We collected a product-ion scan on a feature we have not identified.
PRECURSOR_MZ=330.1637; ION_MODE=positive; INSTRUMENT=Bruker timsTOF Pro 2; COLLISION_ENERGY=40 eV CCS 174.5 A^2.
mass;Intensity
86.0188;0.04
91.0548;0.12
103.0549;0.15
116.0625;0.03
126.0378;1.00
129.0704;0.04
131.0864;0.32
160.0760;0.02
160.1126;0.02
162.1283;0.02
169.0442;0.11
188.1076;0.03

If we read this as [M+H]+, the neutral should be 330.1637 - 1.0073 = 329.1564 Da.
formula_candidates=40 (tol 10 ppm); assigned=C18H23N3OS; error=+0.7 ppm; rdbe=9
Explained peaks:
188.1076 C12H14NO+, loss of C6H10N2S
169.0442 C7H9N2OS+, loss of C11H15N
131.0864 C10H11+, loss of C8H13N3OS
129.0704 C10H9+, loss of C8H15N3OS
126.0378 C6H8NS+, loss of C12H16N2O
103.0549 C8H7+, loss of C10H17N3OS
91.0548 C7H7+, loss of C11H17N3OS
Cleavage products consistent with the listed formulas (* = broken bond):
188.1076 *C(=O)N(C)CC1(c2ccccc2)CC1
169.0442 *C(=O)NCc1nc(C)c(C)s1
131.0864 *CC1(c2ccccc2)CC1
129.0704 *CC1(c2ccccc2)CC1
So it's CN(CC1(c2ccccc2)CC1)C(=O)NCc1nc(C)c(C)s1, which fits C18H23N3OS.
Positional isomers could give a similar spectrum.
